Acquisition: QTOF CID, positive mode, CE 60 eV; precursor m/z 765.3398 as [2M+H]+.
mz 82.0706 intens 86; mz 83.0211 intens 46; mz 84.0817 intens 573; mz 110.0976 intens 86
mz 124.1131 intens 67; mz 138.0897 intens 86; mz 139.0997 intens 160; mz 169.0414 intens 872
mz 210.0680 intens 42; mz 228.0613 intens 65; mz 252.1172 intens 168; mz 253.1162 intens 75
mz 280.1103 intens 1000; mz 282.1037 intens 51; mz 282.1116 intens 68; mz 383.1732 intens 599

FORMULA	C19H27ClN2O4
PRECURSOR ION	C38H55Cl2N4O8+
FRAGMENTS	383.1732 C19H28ClN2O4+, 280.1103 C15H19ClNO2+, 169.0414 C9H10ClO+
SMILES	CCN(CC(=O)O)C1CCN(C(=O)C(C)Oc2cc(C)ccc2Cl)CC1
